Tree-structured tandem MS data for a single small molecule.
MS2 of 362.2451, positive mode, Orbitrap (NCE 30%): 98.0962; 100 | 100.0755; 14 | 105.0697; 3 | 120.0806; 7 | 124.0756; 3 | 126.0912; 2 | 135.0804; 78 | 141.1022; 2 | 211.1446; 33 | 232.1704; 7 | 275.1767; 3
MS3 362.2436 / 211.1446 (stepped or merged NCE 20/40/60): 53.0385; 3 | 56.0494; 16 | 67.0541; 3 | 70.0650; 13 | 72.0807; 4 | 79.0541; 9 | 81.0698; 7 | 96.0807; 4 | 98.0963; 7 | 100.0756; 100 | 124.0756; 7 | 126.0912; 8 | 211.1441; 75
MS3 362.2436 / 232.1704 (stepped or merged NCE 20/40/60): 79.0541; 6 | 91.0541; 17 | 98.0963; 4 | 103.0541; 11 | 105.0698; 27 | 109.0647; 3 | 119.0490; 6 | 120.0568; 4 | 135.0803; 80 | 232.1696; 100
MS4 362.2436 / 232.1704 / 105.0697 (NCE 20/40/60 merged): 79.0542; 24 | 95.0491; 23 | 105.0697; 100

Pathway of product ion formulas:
C20H32N3O3+, minus C9H13NO gives C11H19N2O2+
adduct: [M+H]+
formula: C20H31N3O3
smiles: COCc1ccc(CNC(=O)N2CCC(CN3CCOCC3)CC2)cc1
